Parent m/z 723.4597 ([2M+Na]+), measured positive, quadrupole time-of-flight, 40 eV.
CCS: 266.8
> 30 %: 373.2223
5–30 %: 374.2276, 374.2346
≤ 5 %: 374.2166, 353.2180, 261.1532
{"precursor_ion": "C32H54F2N16Na+", "fragments": "373.2223 C16H27FN8Na+", "formula": "C16H27FN8", "rdbe": "7", "smiles": "CCCn1nnnc1CN(C)CC1CC(F)CN1Cc1ccnn1C"}
